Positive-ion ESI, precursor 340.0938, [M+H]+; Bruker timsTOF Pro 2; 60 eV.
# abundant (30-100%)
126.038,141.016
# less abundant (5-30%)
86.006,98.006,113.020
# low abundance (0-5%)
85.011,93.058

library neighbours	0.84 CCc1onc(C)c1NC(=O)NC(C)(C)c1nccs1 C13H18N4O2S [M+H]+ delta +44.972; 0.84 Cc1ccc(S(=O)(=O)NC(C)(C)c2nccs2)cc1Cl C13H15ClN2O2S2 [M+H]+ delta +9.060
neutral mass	339.0853
formula	C15H15F2N3O2S
fragments	126.038 C6H8NS+, 113.020 C6H3F2+, 86.006 C3H4NS+
smiles	CC(C)(NC(=O)CNC(=O)c1ccc(F)c(F)c1)c1nccs1
